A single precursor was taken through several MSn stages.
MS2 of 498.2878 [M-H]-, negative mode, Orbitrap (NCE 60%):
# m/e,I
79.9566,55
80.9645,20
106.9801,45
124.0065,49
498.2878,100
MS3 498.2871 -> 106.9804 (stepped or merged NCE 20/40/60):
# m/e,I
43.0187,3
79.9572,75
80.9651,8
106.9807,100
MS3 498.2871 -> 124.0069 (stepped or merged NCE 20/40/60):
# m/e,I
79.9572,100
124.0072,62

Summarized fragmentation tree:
C26H44NO6S- -(C24H41NO3)-> C2H3O3S-
C26H44NO6S- -(C24H38O3)-> C2H6NO3S-
formula: C26H45NO6S
smiles: CC(CCC(=O)NCCS(=O)(=O)O)C1CCC2C3C(O)CC4CC(O)CCC4(C)C3CCC12C
main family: Hominidae
